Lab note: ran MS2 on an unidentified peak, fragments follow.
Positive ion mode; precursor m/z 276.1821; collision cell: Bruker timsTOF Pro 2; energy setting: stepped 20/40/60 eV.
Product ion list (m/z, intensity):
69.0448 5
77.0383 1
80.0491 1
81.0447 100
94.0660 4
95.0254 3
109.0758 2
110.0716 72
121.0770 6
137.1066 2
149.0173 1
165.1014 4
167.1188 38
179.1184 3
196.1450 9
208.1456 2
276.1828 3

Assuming [M+H]+, subtracting the adduct gives 276.1821 - 1.0073 = 275.1748 Da for the neutral.
Got 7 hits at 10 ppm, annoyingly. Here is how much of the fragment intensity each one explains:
C14H21N5O +0.8 ppm, 100%
C11H22FN5O2 -3.4 ppm, 96%
C12H26N3O2P -5.2 ppm, 93%
C13H25NO5 +5.6 ppm, 33%
C13H26ClN3O -5.9 ppm, 3%
Fragment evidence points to C14H21N5O; deviation +0.8 ppm, 7 rings plus double bonds.
Product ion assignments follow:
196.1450 C10H18N3O+, loss of C4H4N2
167.1188 C9H15N2O+, loss of C5H7N3
165.1014 C9H13N2O+, loss of C5H9N3
121.0770 C7H9N2+, loss of C7H13N3O
110.0716 C5H8N3+, loss of C9H14N2O
95.0254 C4H3N2O+, loss of C10H19N3
94.0660 C6H8N+, loss of C8H14N4O
81.0447 C4H5N2+, loss of C10H17N3O
69.0448 C3H5N2+, loss of C11H17N3O
Likely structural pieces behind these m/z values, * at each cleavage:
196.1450 *NCC1CCOC1c1ccnn1CC
167.1188 *C1CCOC1c1ccnn1CC
165.1014 *C1CCOC1c1ccnn1CC
110.0716 *CNCc1ncc[nH]1
Final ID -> C1COC(c2ccnn2CC)C1CNCc1ncc[nH]1 | C14H21N5O
